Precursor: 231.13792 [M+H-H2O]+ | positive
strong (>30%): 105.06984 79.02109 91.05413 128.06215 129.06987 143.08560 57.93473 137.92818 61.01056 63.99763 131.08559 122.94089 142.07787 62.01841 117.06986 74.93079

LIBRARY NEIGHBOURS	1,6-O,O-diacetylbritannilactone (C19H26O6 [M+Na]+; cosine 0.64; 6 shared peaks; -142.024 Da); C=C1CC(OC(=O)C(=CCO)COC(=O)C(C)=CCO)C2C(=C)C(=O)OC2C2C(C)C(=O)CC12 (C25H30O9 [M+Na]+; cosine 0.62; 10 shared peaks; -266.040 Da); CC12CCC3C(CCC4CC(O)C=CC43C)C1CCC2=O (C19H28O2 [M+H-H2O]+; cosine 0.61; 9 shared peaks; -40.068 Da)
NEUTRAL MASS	248.1412
CANDIDATE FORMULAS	C15H20O3 (-0.1 ppm), C13H22F2S (+0.7 ppm), C8H20N6OS (-2.9 ppm), C9H21N4O2P (+4.0 ppm); 6 CHNOPSFCl formulas within 5 ppm
FORMULA	C15H20O3
CLASS	Lipids and lipid-like molecules > Prenol lipids > Terpene lactones
NAME	Arteannuin B
SMILES	C=C1C(=O)OC23C1CCC(C)C2CCC1(C)OC13
MAIN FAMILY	Asteraceae
INSTRUMENT	Orbitrap ID-X
COLLISION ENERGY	NCE 60%
